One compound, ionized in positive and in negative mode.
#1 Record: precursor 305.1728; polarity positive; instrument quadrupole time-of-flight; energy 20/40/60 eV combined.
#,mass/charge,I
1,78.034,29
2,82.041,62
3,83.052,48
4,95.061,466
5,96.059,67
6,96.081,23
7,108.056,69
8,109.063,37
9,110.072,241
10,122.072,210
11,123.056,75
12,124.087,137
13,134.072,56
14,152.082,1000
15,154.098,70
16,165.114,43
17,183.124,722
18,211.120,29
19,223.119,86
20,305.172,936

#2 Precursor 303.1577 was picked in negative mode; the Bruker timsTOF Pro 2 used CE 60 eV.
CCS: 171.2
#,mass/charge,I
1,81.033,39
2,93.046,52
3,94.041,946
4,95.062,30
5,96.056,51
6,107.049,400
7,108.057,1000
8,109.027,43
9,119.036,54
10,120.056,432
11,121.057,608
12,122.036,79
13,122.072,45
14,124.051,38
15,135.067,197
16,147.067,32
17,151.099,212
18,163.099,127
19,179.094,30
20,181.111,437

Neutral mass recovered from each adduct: 304.1655 from 305.1728 as [M+H]+, 304.1650 from 303.1577 as [M-H]-.
- What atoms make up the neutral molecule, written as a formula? C14H20N6O2
- Major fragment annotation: from the [M-H]- precursor, 181.111 C8H13N4O-; 151.099 C7H11N4-; 120.056 C6H6N3-; 108.057 C5H6N3-; 94.041 C4H4N3-
- Molecular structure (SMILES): Cc1ccnn1CC(=O)N(C)CC1OCCC1c1ncn[nH]1
